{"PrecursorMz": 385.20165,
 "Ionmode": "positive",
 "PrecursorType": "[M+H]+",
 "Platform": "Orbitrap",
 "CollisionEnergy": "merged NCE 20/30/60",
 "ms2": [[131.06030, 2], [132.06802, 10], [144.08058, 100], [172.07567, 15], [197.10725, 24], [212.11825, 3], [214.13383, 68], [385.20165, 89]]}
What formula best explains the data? C24H24N4O. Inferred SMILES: C(=O)(Cc1cn(C)c2ccccc12)N1CCC(c2ccc3cccnc3n2)CC1.
